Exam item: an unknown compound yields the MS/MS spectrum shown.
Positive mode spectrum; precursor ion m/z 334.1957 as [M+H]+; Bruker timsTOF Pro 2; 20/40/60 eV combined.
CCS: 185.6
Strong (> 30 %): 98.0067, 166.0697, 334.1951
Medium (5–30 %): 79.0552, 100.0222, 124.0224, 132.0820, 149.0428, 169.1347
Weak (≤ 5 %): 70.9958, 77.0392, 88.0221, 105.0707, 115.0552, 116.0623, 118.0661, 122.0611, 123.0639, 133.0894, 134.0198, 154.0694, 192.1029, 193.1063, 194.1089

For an [M+H]+ ion, the uncharged species has mass 334.1957 - 1.0073 = 333.1884 Da.
Note: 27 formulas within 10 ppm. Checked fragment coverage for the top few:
C15H28FN3O2S -0.6 ppm, 88%
C18H27N3OS +2.8 ppm, 95%
C11H24FN9S +7.5 ppm, 89%
C18H27N3OS accounts for m/z 169.1347 as C9H17N2O+, something the runner-up C11H24FN9S cannot do.
C18H27N3OS is favoured by the fragmentation data (+2.8 ppm; RDBE 7).
Sub-formulas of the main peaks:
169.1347 C9H17N2O+, loss of C9H11NS
166.0697 C9H12NS+, loss of C9H16N2O
149.0428 C9H9S+, loss of C9H19N3O
132.0820 C9H10N+, loss of C9H18N2OS
124.0224 C6H6NS+, loss of C12H22N2O
100.0222 C4H6NS+, loss of C14H22N2O
98.0067 C4H4NS+, loss of C14H24N2O
Fragment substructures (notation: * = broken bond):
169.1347 *N1CCC(NC(=O)C2CC2)CC1
166.0697 *Cc1cnc(C2CCCC2)s1
100.0222 *Cc1cnc(*)s1
98.0067 *Cc1cnc(*)s1
Output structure O=C(NC1CCN(Cc2cnc(C3CCCC3)s2)CC1)C1CC1, formula C18H27N3OS.
